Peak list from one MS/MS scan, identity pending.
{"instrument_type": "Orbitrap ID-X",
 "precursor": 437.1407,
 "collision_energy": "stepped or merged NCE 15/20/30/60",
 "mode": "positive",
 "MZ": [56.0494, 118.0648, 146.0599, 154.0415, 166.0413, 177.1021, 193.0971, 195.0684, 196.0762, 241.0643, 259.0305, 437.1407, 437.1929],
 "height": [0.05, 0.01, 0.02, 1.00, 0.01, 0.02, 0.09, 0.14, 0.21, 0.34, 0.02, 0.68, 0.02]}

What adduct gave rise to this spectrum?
[M+H]+
Neutral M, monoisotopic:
436.1336
Annotated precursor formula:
C20H26ClN4O3S+
What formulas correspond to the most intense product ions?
241.0643 C10H13N2O3S+, 195.0684 C10H12ClN2+, 154.0415 C8H9ClN+, 56.0494 C3H6N+
The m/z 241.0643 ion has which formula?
C10H13N2O3S+
What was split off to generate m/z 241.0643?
C10H13ClN2
Formula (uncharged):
C20H25ClN4O3S
Equivalents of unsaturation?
10
Functional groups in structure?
lactam; aniline nitrogen; sulfonamide; benzene ring; piperazine; aryl chloride
What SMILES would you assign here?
CCN1CCCn2cc(S(=O)(=O)N3CCN(c4ccc(Cl)cc4)CC3)cc2C1=O
Annotated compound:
8-{[4-(4-CHLOROPHENYL)PIPERAZIN-1-YL]SULFONYL}-2-ETHYL-1H,2H,3H,4H,5H-PYRROLO[1,2-A][1,4]DIAZEPIN-1-ONE
